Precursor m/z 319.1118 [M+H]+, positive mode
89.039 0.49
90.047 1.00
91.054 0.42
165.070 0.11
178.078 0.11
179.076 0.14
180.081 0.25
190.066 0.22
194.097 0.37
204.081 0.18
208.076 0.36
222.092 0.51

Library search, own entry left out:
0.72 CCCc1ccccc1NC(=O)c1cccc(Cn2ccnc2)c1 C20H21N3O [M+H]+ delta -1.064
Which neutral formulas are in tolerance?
C11H13F3N6O2 (-2.2 ppm), C16H18N2O3S (+2.2 ppm), C13H22ClF3OS (+4.2 ppm), C14H15FN6S (-5.6 ppm); 66 CHNOPSFCl formulas within 10 ppm
What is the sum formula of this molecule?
C16H18N2O3S
Q: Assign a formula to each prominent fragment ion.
222.092 C15H12NO+; 194.097 C14H12N+; 91.054 C7H7+; 90.047 C7H6+; 89.039 C7H5+
Any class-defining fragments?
91.054 = benzyl/tropylium
What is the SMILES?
Cc1ccc(NC(=O)c2cccc(CN)c2)cc1S(C)(=O)=O
Which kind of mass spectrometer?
Bruker timsTOF Pro 2
Energy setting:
60 eV
CCS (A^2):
170.2
